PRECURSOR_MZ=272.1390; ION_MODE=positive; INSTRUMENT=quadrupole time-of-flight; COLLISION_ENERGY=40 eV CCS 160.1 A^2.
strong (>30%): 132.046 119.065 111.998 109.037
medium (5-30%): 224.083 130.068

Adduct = [M+H]+
Neutral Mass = 271.1321
Precursor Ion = C15H18N3O2+
Fragments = 224.083 C13H10N3O+; 132.046 C8H6NO+; 130.068 C9H8N+
Formula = C15H17N3O2
Rdbe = 9
Groups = amide; methoxy; benzene ring; pyrazole
Smiles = COC1Cc2ccccc2N(C(=O)c2ccnn2C)C1
